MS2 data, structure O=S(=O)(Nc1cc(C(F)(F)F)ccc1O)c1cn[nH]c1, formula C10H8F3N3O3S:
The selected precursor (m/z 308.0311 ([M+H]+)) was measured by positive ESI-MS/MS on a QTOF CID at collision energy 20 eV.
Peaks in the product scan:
Abundant: [130.9917; 157.0342; 158.0415; 219.9883; 288.0258]
Less abundant: [133.0073; 156.0264; 176.0327; 177.0403; 224.0640; 270.0154; 308.0319]
Low abundance: [69.0458; 154.0312; 222.0481]
